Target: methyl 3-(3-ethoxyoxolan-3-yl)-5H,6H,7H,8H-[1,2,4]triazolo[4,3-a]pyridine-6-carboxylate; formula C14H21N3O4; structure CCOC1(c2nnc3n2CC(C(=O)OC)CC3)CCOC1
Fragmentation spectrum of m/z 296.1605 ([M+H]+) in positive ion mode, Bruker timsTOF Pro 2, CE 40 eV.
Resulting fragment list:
182.0929=100 = C8H12N3O2+; 250.1191=71 = C12H16N3O3+; 222.1245=52 = C11H16N3O2+; 222.0882=46 = C10H12N3O3+; 122.0719=43 = C6H8N3+; 162.1032=41 = C9H12N3+; 190.0984=39 = C10H12N3O+; 150.0668=35 = C7H8N3O+
